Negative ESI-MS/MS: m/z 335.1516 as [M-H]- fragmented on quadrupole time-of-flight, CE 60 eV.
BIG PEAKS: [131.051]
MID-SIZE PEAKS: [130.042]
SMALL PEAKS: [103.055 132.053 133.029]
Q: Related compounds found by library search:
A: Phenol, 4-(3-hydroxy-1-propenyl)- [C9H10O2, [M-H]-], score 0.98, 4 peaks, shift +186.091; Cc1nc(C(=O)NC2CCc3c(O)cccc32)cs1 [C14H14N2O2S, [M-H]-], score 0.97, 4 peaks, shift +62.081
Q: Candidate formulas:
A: C19H20N4O2 (+0.7 ppm), C16H24ClF3N2 (+2.6 ppm), C18H25ClN2O2 (-4.7 ppm), C11H25ClN8S (-6.7 ppm), C7H17F5N10 (+9.2 ppm); 44 CHNOPSFCl formulas within 10 ppm
Q: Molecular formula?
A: C19H20N4O2
Q: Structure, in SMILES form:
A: Cc1oc2ccccc2c1C(=O)NC1CCCN(c2cccnn2)C1
